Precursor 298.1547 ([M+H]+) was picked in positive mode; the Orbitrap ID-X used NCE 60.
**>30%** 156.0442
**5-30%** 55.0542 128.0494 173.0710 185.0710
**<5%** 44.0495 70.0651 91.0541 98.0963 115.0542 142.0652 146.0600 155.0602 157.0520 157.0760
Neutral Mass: 297.1477
Precursor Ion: C17H20N3O2+
Formula: C17H19N3O2
Rdbe: 10
Smiles: CN(CC1CC1)C(=O)Cn1ccc(-c2ccccc2)nc1=O
